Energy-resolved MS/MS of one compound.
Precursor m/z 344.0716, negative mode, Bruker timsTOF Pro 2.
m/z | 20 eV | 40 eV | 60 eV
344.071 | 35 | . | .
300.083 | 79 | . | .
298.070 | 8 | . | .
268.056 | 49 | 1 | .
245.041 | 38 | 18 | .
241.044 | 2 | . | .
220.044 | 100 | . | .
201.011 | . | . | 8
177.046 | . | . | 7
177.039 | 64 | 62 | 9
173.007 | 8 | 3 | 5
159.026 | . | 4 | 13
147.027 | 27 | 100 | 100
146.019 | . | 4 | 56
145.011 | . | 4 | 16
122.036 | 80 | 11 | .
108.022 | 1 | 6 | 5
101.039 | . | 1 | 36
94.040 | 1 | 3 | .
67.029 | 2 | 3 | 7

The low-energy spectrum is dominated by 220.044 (C11H10NO2S-), the high-energy spectrum by 147.027 (C9H7S-).
{"adduct": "[M-H]-", "fragments": "300.083 C15H14N3O2S-; 268.056 C14H10N3OS-; 220.044 C11H10NO2S-; 177.039 C10H9OS-; 159.026 C10H7S-; 147.027 C9H7S-; 145.011 C9H5S-; 122.036 C5H4N3O-", "formula": "C16H15N3O4S", "smiles": "COCc1c(C(=O)Nc2ccn(CC(=O)O)n2)sc2ccccc12"}
